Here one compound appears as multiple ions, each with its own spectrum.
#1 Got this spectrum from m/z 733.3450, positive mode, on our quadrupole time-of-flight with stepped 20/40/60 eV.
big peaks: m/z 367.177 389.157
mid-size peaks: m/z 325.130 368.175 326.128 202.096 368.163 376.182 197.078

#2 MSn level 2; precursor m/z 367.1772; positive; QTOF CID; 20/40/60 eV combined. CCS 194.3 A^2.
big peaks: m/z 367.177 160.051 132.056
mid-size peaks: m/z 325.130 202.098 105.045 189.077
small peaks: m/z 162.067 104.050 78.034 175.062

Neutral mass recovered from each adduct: 366.1689 from 733.3450 as [2M+H]+, 366.1699 from 367.1772 as [M+H]+.
Formula: C20H22N4O3
Fragments: from the [M+H]+ precursor, 325.130 C17H17N4O3+, 202.098 C11H12N3O+, 189.077 C9H9N4O+, 160.051 C8H6N3O+, 132.056 C7H6N3+
Smiles: O=C(NCC(C(=O)O)c1ccccc1)c1cc2cnn(C(C)C)c2nc1C
